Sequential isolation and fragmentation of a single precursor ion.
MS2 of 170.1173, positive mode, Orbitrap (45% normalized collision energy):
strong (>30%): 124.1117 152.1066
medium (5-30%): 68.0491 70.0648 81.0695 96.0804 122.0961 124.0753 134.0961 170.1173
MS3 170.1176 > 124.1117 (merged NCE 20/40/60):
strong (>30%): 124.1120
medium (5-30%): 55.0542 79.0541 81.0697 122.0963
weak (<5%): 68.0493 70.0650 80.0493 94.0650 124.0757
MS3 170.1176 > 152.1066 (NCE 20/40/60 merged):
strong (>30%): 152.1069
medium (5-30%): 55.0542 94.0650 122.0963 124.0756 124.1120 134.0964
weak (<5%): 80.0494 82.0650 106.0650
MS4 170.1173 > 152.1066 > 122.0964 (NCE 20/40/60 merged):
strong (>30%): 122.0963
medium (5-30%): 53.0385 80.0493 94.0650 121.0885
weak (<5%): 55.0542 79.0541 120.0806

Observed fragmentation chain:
C9H16NO2+ -(CH2O2)-> C8H14N+
C9H16NO2+ -(H2O)-> C9H14NO+ -(CH2O)-> C8H12N+
Name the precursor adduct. [M+H]+
Molecular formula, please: C9H15NO2
Suggested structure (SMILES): O=C(O)C1CC2CCCCN2C1
